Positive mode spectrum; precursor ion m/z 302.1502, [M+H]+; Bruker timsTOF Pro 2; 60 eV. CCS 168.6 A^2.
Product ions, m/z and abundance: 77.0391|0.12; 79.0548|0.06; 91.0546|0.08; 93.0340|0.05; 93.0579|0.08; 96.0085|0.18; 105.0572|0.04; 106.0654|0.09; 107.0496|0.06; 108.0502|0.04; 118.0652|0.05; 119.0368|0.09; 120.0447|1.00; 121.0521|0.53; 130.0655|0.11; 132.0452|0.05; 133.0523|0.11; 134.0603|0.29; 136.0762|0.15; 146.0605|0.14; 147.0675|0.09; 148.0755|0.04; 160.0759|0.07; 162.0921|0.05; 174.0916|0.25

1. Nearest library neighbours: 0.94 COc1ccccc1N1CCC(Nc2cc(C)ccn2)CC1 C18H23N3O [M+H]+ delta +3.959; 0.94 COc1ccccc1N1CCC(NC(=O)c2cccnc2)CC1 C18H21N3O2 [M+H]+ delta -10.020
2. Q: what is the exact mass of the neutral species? 301.1426
3. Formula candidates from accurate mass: C16H19N3O3 (+0.9 ppm), C10H25Cl2N5O (-2.3 ppm), C15H24ClNO3 (-5.1 ppm); 31 CHNOPSFCl formulas within 10 ppm
4. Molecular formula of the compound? C16H19N3O3
5. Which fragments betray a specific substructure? 77.0391 = phenyl
6. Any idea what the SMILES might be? COc1ccccc1N1CCC(NC(=O)c2ccon2)CC1
7. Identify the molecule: N-[1-(2-methoxyphenyl)piperidin-4-yl]-1,2-oxazole-3-carboxamide
